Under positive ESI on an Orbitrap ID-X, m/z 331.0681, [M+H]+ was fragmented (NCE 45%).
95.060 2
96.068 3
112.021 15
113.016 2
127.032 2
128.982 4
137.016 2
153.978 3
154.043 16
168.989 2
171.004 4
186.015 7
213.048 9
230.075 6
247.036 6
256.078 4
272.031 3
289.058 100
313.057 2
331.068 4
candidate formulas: C15H14N4OS2 (-0.2 ppm), C14H18O5S2 (+3.8 ppm), C9H12Cl2N10 (-4.6 ppm); 50 CHNOPSFCl formulas within 5 ppm
formula: C15H14N4OS2
smiles: CC(=O)Nc1nc(C)c(-c2csc(Nc3ccccc3)n2)s1
